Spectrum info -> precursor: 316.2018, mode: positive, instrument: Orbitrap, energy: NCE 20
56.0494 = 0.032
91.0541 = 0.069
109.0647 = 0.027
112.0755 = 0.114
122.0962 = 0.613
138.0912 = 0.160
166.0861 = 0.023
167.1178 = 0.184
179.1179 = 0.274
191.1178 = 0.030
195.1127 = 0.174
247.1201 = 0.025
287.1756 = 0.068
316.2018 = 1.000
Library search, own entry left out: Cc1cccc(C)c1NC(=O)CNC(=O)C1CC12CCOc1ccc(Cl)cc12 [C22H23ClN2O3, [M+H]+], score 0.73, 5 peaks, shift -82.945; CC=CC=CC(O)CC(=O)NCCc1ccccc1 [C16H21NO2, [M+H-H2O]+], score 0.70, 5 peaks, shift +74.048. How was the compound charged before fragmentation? [M+H]+. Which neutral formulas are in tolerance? C18H25N3O2 (-0.5 ppm), C13H26ClN7 (+2.2 ppm), C11H25N9S (-2.7 ppm), C13H25F4N3O (+3.6 ppm), C11H22FN9O (+4.4 ppm); 11 CHNOPSFCl formulas within 5 ppm. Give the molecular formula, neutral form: C18H25N3O2. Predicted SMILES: C1CC2(CCN1)CC2C(=O)NCC(=O)N(C)Cc1ccccc1.
